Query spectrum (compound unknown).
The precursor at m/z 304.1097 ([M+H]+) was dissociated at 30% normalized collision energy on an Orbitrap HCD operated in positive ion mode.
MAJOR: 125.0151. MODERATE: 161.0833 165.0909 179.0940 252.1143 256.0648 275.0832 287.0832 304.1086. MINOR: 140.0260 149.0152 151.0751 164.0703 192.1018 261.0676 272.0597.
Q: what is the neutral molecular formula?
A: C17H18ClNO2
Q: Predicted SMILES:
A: COc1cc2c(cc1OC)C(c1ccc(Cl)cc1)NCC2
